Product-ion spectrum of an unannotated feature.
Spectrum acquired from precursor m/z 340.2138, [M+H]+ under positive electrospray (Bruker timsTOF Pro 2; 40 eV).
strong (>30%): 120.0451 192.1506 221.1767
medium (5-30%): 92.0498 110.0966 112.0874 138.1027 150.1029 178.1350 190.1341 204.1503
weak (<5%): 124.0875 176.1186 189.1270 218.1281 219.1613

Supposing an [M+H]+ ion, M works out to 340.2138 - 1.0073 = 339.2065 Da.
Elemental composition C19H25N5O (+1.8 ppm, RDBE 10), picked from 22 formulas within 10 ppm.
Fragments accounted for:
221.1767 C12H21N4+, loss of C7H5NO
192.1506 C11H18N3+, loss of C8H8N2O
190.1341 C11H16N3+, loss of C8H10N2O
150.1029 C8H12N3+, loss of C11H14N2O
138.1027 C7H12N3+, loss of C12H14N2O
120.0451 C7H6NO+, loss of C12H20N4
112.0874 C5H10N3+, loss of C14H16N2O
Matched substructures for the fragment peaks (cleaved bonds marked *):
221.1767 *N1CC(c2nc(C(C)C)n[nH]2)C(C2CC2)C1
138.1027 *CC(*)c1nc(C(C)C)n[nH]1
120.0451 *C(=O)Cc1ccncc1
112.0874 *c1nc(C(C)C)n[nH]1
The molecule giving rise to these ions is C(=O)(Cc1ccncc1)N1CC(c2nc(C(C)C)n[nH]2)C(C2CC2)C1 (C19H25N5O).
